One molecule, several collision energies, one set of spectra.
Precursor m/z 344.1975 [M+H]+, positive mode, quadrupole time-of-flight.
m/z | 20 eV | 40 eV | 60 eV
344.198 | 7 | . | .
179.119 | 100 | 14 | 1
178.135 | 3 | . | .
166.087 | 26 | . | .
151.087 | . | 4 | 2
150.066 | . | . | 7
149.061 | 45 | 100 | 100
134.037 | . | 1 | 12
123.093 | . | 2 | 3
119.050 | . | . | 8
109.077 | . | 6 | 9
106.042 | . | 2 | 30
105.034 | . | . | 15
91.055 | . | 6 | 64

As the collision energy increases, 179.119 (C10H15N2O+) gives way to 149.061 (C9H9O2+) as the dominant ion.
- Peak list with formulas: 179.119 C10H15N2O+, 166.087 C9H12NO2+, 149.061 C9H9O2+, 105.034 C7H5O+, 91.055 C7H7+
- Formula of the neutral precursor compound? C19H25N3O3
- Molecular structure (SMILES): c1cc(C)cc(OC)c1C(=O)NC1CCCOC1c1cnn(CC)c1
